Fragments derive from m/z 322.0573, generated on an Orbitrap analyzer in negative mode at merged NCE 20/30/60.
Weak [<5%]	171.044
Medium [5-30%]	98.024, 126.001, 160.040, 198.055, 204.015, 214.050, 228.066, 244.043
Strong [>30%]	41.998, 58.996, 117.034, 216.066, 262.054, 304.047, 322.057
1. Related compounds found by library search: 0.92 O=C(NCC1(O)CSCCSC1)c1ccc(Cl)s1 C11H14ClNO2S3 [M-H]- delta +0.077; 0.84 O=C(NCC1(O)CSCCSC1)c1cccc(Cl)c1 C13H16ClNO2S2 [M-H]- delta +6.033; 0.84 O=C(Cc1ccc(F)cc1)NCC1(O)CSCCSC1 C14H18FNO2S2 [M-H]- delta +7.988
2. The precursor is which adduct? [M-H]-
3. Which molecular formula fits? C15H17NO3S2
4. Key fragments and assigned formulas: 304.047 C15H14NO2S2-, 262.054 C13H12NO3S-, 244.043 C13H10NO2S-, 216.066 C12H10NO3-, 214.050 C12H8NO3-, 117.034 C8H5O-, 58.996 C2H3S-, 41.998 CNO-
5. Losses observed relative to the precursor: H2O (water) to 304.047
6. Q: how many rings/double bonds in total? 8
7. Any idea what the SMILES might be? O=C(NCC1(O)CSCCSC1)c1cc2ccccc2o1
